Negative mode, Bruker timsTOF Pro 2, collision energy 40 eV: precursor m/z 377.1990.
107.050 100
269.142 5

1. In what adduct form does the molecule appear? [M-H]-
2. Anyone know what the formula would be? C22H26N4O2
3. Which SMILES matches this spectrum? Cc1cccc(OCCNC(=O)c2cc(C3CC3)nc3c2cnn3C(C)C)c1
